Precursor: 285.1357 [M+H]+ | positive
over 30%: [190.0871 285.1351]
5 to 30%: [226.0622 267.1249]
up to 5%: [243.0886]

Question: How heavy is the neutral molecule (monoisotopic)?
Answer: 284.1273
Question: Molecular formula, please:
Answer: C15H16N4O2
Question: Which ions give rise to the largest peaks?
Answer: 267.1249 C15H15N4O+; 226.0622 C12H8N3O2+; 190.0871 C11H12NO2+
Question: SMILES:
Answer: CC(C)NC(=O)c1ccc(C(=O)Nc2cnccn2)cc1
Question: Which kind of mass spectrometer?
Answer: Bruker timsTOF Pro 2
Question: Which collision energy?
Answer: 20 eV
Question: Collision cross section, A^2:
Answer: 177.2
